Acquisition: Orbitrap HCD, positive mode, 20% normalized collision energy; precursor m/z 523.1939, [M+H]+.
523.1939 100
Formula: C23H28F2N6O4S
